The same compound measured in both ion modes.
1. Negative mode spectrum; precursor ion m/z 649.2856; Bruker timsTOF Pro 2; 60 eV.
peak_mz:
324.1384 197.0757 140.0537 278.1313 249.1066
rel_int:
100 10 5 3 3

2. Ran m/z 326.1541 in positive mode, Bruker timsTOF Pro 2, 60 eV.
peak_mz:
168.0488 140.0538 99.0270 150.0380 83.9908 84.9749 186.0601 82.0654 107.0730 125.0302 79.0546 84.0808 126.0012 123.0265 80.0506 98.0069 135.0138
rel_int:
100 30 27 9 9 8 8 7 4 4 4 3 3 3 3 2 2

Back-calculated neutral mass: 325.1464 from 649.2856 as [2M-H]-, 325.1468 from 326.1541 as [M+H]+.
{"formula": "C15H23N3O3S", "fragments": "from the [M+H]+ precursor, 168.0488 C8H10NOS+, 150.0380 C8H8NS+, 140.0538 C7H10NS+, 83.9908 C3H2NS+, 82.0654 C5H8N+", "smiles": "n1c(C(=O)N2CCC(C)(NCC(=O)O)C2)csc1CC(C)C"}
